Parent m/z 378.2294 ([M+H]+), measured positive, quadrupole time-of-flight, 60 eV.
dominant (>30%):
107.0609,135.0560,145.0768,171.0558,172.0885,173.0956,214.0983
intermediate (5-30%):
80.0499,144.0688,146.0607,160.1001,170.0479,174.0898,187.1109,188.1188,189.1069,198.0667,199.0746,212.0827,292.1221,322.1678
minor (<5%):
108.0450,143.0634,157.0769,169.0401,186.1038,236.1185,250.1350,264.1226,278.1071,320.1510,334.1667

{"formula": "C22H27N5O", "smiles": "CCC(C)n1ncc(C(=O)Nc2ccc3nc(N(C)C)ccc3c2)c1C1CC1"}
